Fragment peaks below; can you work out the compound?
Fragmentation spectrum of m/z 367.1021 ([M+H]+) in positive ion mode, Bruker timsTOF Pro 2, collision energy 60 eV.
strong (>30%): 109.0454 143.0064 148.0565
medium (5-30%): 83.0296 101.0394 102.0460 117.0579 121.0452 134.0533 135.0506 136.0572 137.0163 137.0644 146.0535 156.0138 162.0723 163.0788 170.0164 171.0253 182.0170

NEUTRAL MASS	366.0947
PRECURSOR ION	C18H18ClF2N2O2+
FRAGMENTS	182.0170 C9H6ClFN+, 170.0164 C8H6ClFN+, 163.0788 C10H10FN+, 156.0138 C8H6ClF+, 121.0452 C8H6F+, 102.0460 C8H6+
FORMULA	C18H17ClF2N2O2
RDBE	10
GROUPS	urea, benzene ring, morpholine, aryl fluoride, aryl chloride
SMILES	O=C(NCc1ccc(F)cc1)N1CCOC(c2ccc(F)c(Cl)c2)C1
